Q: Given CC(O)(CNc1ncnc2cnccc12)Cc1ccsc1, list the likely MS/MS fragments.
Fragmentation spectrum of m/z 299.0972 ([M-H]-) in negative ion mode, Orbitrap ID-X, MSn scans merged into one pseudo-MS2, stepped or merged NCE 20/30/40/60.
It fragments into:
65.014, 125
103.030, 95
116.025, 136
118.041, 311
130.041, 70
131.049, 137
132.057, 860
143.036, 809
145.052, 559
159.067, 999
201.078, 942
299.097, 430
